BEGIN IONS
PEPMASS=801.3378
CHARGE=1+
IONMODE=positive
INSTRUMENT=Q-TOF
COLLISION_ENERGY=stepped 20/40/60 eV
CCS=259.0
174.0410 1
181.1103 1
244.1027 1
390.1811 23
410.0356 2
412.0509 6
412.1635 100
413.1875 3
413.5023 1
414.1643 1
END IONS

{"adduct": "[2M+Na]+", "formula": "C23H23N3O3", "fragments": "412.1635 C23H23N3NaO3+"}
